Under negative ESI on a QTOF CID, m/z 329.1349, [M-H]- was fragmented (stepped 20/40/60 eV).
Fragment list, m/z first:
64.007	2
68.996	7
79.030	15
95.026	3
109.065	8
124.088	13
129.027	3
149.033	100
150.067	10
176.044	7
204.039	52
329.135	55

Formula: C13H17F3N6O
Smiles: CCc1nn(C)cc1NC(=O)NCc1cc(C(F)(F)F)nn1C
Name: 3-(3-ethyl-1-methyl-1H-pyrazol-4-yl)-1-{[1-methyl-3-(trifluoromethyl)-1H-pyrazol-5-yl]methyl}urea
